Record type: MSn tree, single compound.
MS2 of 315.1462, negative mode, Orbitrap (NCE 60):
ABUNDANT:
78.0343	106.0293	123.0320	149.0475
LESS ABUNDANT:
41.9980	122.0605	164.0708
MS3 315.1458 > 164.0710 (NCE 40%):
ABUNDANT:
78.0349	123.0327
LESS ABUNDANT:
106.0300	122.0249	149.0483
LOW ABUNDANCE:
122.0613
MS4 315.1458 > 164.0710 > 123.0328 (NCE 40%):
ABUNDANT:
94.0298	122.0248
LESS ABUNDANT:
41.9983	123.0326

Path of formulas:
C16H19N4O3- -(C7H9N3O)-> C9H10NO2- -(C3H5)-> C6H5NO2-
adduct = [M-H]-
formula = C16H20N4O3
smiles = CCc1nn(C)cc1NC(=O)Nc1ccc2c(c1)OC(C)(C)O2
